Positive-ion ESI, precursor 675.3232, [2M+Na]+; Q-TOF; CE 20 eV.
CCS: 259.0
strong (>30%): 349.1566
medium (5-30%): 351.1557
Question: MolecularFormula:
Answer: C16H26N2O3S
Question: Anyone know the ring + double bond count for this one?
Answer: 5
